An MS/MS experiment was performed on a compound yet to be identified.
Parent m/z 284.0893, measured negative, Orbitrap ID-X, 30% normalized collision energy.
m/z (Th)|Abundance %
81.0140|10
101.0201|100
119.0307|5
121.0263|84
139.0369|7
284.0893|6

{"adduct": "[M-H]-", "formula": "C14H14F3NO2", "smiles": "O=C(O)C12CN(Cc3ccccc3)CC1(C(F)(F)F)C2"}
